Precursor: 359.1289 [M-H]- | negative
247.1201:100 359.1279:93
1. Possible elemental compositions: C18H21ClN4O2 (+2.4 ppm), C16H17FN6O3 (+4.3 ppm), C11H15F3N10O (-5.7 ppm); 92 CHNOPSFCl formulas within 10 ppm
2. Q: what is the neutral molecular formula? C18H21ClN4O2
3. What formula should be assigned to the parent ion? C18H20ClN4O2-
4. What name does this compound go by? 2-[(2-chlorophenyl)formamido]-N-(1-methyl-4,5,6,7-tetrahydro-1H-indazol-4-yl)propanamide
5. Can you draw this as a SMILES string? N(C(=O)C(C)NC(=O)c1ccccc1Cl)C1CCCc2c1cnn2C
6. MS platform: Bruker timsTOF Pro 2
7. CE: 20 eV
8. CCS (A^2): 186.6
